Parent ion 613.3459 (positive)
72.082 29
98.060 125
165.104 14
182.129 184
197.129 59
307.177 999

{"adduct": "[2M+H]+", "neutral_mass": "306.1692", "formula": "C15H22N4O3", "fragments": "307.177 C15H23N4O3+, 197.129 C10H17N2O2+, 182.129 C9H16N3O+, 98.060 C5H8NO+", "name": "(2R)-N-[1-(3-cyclopropyl-1,2,4-oxadiazol-5-yl)-2-methylpropyl]-6-oxopiperidine-2-carboxamide", "smiles": "C(C)(C)C(NC(=O)C1CCCC(=O)N1)c1nc(C2CC2)no1", "instrument": "Bruker timsTOF Pro 2", "collision_energy": "40 eV", "ccs": "234.7"}
